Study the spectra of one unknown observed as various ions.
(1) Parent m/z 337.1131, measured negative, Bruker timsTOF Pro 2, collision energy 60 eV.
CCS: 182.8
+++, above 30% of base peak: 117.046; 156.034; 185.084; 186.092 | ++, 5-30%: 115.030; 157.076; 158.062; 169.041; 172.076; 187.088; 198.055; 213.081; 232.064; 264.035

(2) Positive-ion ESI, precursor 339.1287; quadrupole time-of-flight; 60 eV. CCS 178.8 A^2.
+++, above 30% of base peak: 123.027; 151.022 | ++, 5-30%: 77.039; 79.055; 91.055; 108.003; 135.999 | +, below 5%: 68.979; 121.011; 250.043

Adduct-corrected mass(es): 338.1204 from 337.1131 as [M-H]-, 338.1214 from 339.1287 as [M+H]+.
Based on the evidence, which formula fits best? C18H18N4OS. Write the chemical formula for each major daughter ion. from the [M+H]+ precursor, 151.022 C8H7OS+; 123.027 C7H7S+; 108.003 C6H4S+; 79.055 C6H7+; 77.039 C6H5+. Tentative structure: C(=O)(Nc1ccccc1-c1nc(CC)n[nH]1)c1ccccc1SC.
